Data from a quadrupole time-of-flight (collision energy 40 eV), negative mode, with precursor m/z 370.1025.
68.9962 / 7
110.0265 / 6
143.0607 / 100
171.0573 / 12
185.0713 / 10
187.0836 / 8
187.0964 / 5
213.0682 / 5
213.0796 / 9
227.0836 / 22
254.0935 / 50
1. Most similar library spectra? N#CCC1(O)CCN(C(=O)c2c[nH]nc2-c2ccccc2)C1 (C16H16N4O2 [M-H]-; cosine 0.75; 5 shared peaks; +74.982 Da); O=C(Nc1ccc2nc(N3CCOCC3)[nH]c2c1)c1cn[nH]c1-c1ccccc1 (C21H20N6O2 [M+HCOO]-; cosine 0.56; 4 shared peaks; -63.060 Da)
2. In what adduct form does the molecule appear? [M+HCOO]-
3. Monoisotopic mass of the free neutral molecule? 325.1038
4. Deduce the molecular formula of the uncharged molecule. C15H14F3N3O2
5. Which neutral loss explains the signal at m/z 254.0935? C2H3F3O2
6. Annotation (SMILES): C(=O)(c1cnn(-c2ccccc2)c1)N1CCC(O)(C(F)(F)F)C1
